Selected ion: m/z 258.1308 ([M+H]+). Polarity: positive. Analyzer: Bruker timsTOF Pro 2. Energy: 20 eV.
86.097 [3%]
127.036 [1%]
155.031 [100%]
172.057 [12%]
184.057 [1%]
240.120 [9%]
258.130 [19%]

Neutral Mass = 257.1227
Candidate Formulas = C6H17F2N7S (+0.4 ppm), C8H15N7O3 (-0.4 ppm), C10H18F3NO3 (-1.4 ppm), C13H17F2NO2 (+3.1 ppm), C13H20FNOS (-5.6 ppm); 11 CHNOPSFCl formulas within 10 ppm
Formula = C13H17F2NO2
Neutral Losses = H2O (water) to 240.120
Smiles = Cc1cc(C(=O)NC(CO)C(C)C)c(F)cc1F
